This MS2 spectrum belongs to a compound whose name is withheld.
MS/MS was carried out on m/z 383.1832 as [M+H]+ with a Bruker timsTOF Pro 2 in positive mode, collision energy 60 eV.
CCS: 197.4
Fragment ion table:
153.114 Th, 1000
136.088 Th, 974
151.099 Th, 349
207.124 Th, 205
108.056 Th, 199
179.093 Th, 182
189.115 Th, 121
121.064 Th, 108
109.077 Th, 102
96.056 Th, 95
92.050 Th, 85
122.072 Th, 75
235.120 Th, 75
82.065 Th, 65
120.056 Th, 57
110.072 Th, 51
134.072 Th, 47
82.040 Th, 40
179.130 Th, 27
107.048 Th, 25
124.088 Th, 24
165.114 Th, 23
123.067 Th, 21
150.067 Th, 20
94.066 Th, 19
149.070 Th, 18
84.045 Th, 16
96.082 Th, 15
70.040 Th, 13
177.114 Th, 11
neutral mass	382.1753
precursor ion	C19H23N6O3+
fragments	207.124 C10H15N4O+; 189.115 C10H13N4+; 179.093 C8H11N4O+; 153.114 C7H13N4+; 151.099 C7H11N4+; 136.088 C7H10N3+; 121.064 C8H9O+; 108.056 C5H6N3+
formula	C19H22N6O3
rdbe	12
groups	amide; methoxy; benzene ring; piperidine
smiles	COc1ccc(-c2noc(CCC(=O)N3CCC(c4nnc[nH]4)CC3)n2)cc1
